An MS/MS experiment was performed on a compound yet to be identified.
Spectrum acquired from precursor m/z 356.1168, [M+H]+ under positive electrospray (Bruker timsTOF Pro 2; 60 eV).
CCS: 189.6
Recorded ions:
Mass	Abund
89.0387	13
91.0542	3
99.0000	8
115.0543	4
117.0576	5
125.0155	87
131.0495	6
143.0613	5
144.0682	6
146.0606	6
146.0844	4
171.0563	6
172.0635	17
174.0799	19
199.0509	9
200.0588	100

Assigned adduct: [M+H]+. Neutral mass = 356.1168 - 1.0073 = 355.1095 Da.
84 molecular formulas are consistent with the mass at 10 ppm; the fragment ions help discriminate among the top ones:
C12H18ClN9S +0.2 ppm, 100%
C14H15F2N5O4 +0.9 ppm, 100%
C19H18ClN3O2 +2.2 ppm, 100%
C14H19Cl2N7 +4.6 ppm, 100%
Fragment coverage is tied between C19H18ClN3O2 and C14H19Cl2N7; the assignment is C19H18ClN3O2 (+2.2 ppm, RDBE 12).
The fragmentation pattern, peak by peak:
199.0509 C11H7N2O2+, loss of C8H12ClN
146.0844 C9H10N2+, loss of C10H9ClNO2
144.0682 C9H8N2+, loss of C10H11ClNO2
125.0155 C7H6Cl+, loss of C12H13N3O2; chlorobenzyl
117.0576 C8H7N+, loss of C11H12ClN2O2
91.0542 C7H7+, loss of C12H12ClN3O2; benzyl/tropylium
89.0387 C7H5+, loss of C12H14ClN3O2
Parts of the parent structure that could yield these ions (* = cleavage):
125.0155 *Cc1ccc(Cl)cc1
91.0542 *Cc1ccc(*)cc1
89.0387 *Cc1ccc(*)cc1
Best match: COc1ccccc1-c1nn(C)cc1C(=O)NCc1ccc(Cl)cc1 [C19H18ClN3O2]
